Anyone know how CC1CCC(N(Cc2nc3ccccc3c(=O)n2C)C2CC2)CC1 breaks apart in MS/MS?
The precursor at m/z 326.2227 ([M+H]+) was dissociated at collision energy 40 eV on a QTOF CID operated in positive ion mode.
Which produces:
70.0658 | 14 <C4H8N+>; 97.1016 | 33 <C7H13+>; 132.0451 | 5; 161.0718 | 70 <C9H9N2O+>; 166.1599 | 100 <C11H20N+>; 173.0723 | 6 <C10H9N2O+>; 174.0794 | 18 <C10H10N2O+>; 230.1297 | 28 <C13H16N3O+>
Ion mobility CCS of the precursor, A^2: 183.3
